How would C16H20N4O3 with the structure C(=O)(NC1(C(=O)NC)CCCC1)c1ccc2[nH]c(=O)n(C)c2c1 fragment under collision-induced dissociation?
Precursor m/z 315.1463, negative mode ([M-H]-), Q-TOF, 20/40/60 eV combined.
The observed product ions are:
mass;abundance
128.072;0.026
132.033;0.182
141.104;0.022
146.049;0.135
147.057;0.283
157.028;0.147
172.052;0.351
175.039;0.034
190.063;0.131
268.097;0.037
297.136;0.120
315.147;1.000
